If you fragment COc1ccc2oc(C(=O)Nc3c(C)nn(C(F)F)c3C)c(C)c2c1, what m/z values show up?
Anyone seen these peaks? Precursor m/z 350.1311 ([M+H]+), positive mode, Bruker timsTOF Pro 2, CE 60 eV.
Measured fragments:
Product m/z,INTENSITY
133.066,999
189.056,564
118.042,373
90.047,238
146.037,133
103.055,129
89.039,108
77.039,102
